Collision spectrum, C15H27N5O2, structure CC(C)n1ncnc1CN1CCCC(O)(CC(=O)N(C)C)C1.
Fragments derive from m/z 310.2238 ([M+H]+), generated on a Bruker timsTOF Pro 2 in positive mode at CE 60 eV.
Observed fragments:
> 181.134 : 13 [C10H17N2O+]
> 152.108 : 27 [C9H14NO+]
> 138.092 : 33 [C8H12NO+]
> 136.076 : 79 [C8H10NO+]
> 119.050 : 9
> 112.076 : 100 [C6H10NO+]
> 111.045 : 12 [C6H7O2+]
> 110.097 : 25 [C7H12N+]
> 108.081 : 47 [C7H10N+]
> 96.082 : 82 [C6H10N+]
> 94.066 : 22 [C6H8N+]
> 91.055 : 22
> 80.050 : 19 [C5H6N+]
> 79.055 : 11 [C6H7+]
> 72.045 : 51 [C3H6NO+]
> 69.034 : 9 [C4H5O+]
CCS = 173.7
